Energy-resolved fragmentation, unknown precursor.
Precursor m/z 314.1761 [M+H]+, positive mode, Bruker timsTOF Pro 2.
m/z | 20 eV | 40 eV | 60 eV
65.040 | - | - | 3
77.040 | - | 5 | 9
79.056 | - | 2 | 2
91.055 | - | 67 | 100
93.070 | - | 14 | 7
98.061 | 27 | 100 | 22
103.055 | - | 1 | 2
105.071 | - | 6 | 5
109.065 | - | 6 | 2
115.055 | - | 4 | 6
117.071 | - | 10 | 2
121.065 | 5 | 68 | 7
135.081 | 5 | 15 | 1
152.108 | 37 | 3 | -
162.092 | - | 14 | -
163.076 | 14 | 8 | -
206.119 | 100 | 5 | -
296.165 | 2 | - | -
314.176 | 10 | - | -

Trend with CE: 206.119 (C12H16NO2+) dominant early, 91.055 (C7H7+) dominant late.
1. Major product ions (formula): 206.119 C12H16NO2+, 163.076 C10H11O2+, 162.092 C10H12NO+, 152.108 C9H14NO+, 135.081 C9H11O+, 121.065 C8H9O+, 98.061 C5H8NO+, 93.070 C7H9+
2. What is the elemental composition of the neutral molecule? C19H23NO3
3. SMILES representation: Cc1ccc(OCCNC(=O)CCOc2cccc(C)c2)cc1
